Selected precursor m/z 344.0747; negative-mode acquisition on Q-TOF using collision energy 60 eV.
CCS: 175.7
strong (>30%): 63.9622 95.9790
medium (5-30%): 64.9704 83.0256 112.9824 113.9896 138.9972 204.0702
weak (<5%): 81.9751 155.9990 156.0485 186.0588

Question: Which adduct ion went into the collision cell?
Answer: [M-H]-
Question: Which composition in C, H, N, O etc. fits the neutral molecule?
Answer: C13H19N3O4S2
Question: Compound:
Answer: N-[5-({7,7-dimethyl-2-oxabicyclo[3.2.0]heptan-6-yl}sulfamoyl)-1,3-thiazol-2-yl]acetamide
Question: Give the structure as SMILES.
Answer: CC(=O)Nc1ncc(S(=O)(=O)NC2C3CCOC3C2(C)C)s1
